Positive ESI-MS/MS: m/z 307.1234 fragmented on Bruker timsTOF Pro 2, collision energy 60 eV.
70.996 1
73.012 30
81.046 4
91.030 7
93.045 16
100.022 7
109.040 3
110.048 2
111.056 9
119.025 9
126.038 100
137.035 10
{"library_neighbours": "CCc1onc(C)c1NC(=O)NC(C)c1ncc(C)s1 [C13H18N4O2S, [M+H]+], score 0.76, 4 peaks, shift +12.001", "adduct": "[M+H]+", "formula": "C14H18N4O2S", "fragments": "137.035 C6H5N2O2+, 126.038 C6H8NS+, 119.025 C6H3N2O+, 111.056 C5H7N2O+, 93.045 C5H5N2+", "name": "1-(2-ethoxypyridin-3-yl)-3-[1-(4-methyl-1,3-thiazol-2-yl)ethyl]urea", "smiles": "CCOc1ncccc1NC(=O)NC(C)c1nc(C)cs1"}
